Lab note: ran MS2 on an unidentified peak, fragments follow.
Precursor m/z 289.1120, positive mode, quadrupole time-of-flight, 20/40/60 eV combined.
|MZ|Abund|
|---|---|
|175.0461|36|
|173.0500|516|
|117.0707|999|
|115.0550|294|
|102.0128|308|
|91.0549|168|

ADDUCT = [M+H]+
DIAGNOSTIC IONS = 91.0549 = benzyl/tropylium
FORMULA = C14H16N4OS
RDBE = 9
GROUPS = amide, tertiary amine, benzene ring
SMILES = CN(CC(=O)Nc1nncs1)C1CCc2ccccc21
